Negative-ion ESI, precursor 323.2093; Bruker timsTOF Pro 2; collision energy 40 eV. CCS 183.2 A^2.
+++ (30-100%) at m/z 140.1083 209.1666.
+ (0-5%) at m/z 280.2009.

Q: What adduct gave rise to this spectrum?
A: [M-H]-
Q: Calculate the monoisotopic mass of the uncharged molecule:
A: 324.2161
Q: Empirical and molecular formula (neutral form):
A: C16H28N4O3
Q: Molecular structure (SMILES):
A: O=C(CC1CCCCC1)N1CCN(CCC(=O)NC(N)=O)CC1
